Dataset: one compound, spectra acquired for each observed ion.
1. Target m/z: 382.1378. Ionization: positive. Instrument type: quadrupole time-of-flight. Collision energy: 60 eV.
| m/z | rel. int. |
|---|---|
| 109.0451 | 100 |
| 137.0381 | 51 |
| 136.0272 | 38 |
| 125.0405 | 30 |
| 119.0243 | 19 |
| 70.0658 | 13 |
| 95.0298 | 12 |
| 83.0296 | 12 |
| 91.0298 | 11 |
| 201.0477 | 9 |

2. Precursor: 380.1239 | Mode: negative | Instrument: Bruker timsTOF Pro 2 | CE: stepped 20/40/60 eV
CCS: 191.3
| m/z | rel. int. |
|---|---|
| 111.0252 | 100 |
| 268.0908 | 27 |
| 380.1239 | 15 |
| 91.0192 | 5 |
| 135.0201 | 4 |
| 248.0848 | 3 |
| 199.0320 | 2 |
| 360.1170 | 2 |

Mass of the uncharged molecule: 381.1305 from 382.1378 as [M+H]+, 381.1312 from 380.1239 as [M-H]-.
What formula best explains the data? C18H18F3N3O3. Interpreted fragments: from the [M-H]- precursor, 268.0908 C12H12F2N3O2-, 135.0201 C6H3N2O2-, 111.0252 C6H4FO-, 91.0192 C6H3O-. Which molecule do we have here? N-[2-(2,2-difluoroethoxy)pyridin-3-yl]-3-(3-fluorophenoxy)pyrrolidine-1-carboxamide. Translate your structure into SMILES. O=C(Nc1cccnc1OCC(F)F)N1CCC(Oc2cccc(F)c2)C1.
